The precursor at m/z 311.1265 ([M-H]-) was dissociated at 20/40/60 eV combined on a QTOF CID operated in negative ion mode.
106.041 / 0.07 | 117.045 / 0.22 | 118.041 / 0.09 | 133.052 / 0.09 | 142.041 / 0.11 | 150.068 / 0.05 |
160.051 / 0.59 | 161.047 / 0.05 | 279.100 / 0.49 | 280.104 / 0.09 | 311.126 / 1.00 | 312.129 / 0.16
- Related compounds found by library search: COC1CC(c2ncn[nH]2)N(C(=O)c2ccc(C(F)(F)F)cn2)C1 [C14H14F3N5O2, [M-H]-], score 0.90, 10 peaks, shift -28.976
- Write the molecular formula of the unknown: C15H16N6O2
- Interpreted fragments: 279.100 C14H11N6O-; 160.051 C8H6N3O-; 117.045 C7H5N2-
- Compound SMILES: COC1CC(c2ncn[nH]2)N(C(=O)c2cccc3[nH]ncc23)C1
- Which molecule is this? 4-[(2S,4R)-4-methoxy-2-(1H-1,2,4-triazol-5-yl)pyrrolidine-1-carbonyl]-1H-indazole
